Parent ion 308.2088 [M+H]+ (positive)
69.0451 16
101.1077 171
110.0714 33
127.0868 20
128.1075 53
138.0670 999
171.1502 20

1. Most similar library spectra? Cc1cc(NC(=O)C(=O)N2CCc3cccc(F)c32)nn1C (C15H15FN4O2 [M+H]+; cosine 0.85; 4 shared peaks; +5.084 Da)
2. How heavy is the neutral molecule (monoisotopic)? 307.2008
3. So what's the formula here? C15H25N5O2
4. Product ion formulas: 138.0670 C6H8N3O+; 128.1075 C7H14NO+; 101.1077 C5H13N2+
5. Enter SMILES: C(=O)(CCC)N1CCCN(C(=O)Nc2cc(C)nn2C)CC1
6. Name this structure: 4-butanoyl-N-(1,3-dimethyl-1H-pyrazol-5-yl)-1,4-diazepane-1-carboxamide
7. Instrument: Bruker timsTOF Pro 2
8. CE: 40 eV
9. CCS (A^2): 170.5
